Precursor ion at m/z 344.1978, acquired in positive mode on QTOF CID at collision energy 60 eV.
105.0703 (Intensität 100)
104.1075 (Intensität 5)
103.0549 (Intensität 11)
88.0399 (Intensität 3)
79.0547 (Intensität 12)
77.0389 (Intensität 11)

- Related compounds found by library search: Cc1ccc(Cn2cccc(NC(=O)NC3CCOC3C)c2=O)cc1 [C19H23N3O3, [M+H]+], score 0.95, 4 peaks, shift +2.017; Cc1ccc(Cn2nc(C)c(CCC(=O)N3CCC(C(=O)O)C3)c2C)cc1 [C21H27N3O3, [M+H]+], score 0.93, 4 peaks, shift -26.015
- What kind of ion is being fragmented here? [M+H]+
- What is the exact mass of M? 343.1896
- Which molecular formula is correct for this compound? C19H25N3O3
- Formula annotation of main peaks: 105.0703 C8H9+, 79.0547 C6H7+, 77.0389 C6H5+
- what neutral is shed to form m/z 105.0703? C11H17N3O3
- Annotation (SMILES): Cc1ccc(Cn2cccc(NC(=O)N(CCO)C(C)C)c2=O)cc1
